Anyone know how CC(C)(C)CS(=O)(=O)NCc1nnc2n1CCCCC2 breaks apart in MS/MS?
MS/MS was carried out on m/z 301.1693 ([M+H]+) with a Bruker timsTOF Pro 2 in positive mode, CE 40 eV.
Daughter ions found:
# s, >30%
138.104 [C7H12N3+] 150.104 [C8H12N3+] 167.130 [C8H15N4+]
# m, 5-30%
96.056 [C4H6N3+] 123.068 [C5H7N4+] 165.115 [C8H13N4+] 166.122 195.071 [C8H11N4S+] 213.081 [C8H13N4OS+] 301.170 [C13H25N4O2S+]
# w, <5%
96.081 110.062 137.083 [C6H9N4+] 231.092 [C8H15N4O2S+]
